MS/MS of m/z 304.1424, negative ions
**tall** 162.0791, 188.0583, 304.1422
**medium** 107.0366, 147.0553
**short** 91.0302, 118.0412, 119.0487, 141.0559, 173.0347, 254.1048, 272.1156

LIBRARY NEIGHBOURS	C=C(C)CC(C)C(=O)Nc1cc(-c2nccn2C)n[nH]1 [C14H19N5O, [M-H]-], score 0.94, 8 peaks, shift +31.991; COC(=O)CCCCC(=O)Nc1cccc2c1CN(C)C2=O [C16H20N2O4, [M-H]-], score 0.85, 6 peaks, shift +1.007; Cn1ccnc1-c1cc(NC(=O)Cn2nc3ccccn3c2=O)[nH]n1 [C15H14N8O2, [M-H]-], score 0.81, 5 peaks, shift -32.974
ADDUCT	[M-H]-
FORMULA	C14H19N5O3
PRECURSOR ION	C14H18N5O3-
FRAGMENTS	188.0583 C8H6N5O-, 173.0347 C9H5N2O2-, 162.0791 C7H8N5-, 147.0553 C8H7N2O-, 118.0412 C6H4N3-
NAME	methyl 5-{[3-(1-methyl-1H-imidazol-2-yl)-1H-pyrazol-5-yl]carbamoyl}pentanoate
SMILES	COC(=O)CCCCC(=O)Nc1cc(-c2nccn2C)n[nH]1
INSTRUMENT	Bruker timsTOF Pro 2
COLLISION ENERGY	20/40/60 eV combined
CCS	180.6
